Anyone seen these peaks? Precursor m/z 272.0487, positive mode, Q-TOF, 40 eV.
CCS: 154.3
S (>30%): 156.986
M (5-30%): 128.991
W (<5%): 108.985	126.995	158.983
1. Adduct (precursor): [M+H]+
2. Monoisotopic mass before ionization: 271.0411
3. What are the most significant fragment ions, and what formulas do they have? 156.986 C7H3ClFO+, 128.991 C6H3ClF+
4. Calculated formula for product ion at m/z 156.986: C7H3ClFO+
5. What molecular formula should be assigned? C12H11ClFNO3
6. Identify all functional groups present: carboxylic acid; amide; benzene ring; pyrrolidine; aryl fluoride; aryl chloride
7. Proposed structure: O=C(O)C1CCCN1C(=O)c1cc(Cl)ccc1F
